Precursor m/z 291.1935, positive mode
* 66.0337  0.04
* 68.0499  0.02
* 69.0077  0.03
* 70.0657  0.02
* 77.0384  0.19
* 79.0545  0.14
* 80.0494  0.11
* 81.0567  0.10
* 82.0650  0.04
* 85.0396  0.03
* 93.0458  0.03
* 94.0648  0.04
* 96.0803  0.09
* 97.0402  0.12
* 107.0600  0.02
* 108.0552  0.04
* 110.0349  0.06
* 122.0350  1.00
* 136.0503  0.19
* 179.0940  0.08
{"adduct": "[M+H]+", "neutral_mass": "290.1855", "formula": "C14H22N6O", "fragments": "136.0503 C6H6N3O+; 122.0350 C5H4N3O+; 77.0384 C6H5+", "groups": "primary amine; tertiary amine; urea; pyrrolidine; pyrazole", "smiles": "CN1CCn2nc(NC(=O)N3CC4CCC4(N)C3)cc2C1", "instrument": "Bruker timsTOF Pro 2", "collision_energy": "60 eV", "ccs": "174.1"}
